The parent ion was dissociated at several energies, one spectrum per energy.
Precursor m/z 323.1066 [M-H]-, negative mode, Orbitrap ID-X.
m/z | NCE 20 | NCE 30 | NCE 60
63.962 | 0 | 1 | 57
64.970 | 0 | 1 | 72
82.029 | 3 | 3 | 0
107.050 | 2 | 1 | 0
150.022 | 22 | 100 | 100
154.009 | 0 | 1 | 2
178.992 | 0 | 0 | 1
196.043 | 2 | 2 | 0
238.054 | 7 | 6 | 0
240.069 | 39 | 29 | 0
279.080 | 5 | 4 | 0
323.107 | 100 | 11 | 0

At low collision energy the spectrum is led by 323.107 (C15H19N2O4S-); at high energy, 150.022 (C4H8NO3S-) takes over.
Fragments: 240.069 C11H14NO3S-; 150.022 C4H8NO3S-; 64.970 HO2S-; 63.962 O2S-
Formula: C15H20N2O4S
Smiles: Cc1ccc(S(=O)(=O)N2CCOCC2)cc1C(=O)NC1CC1
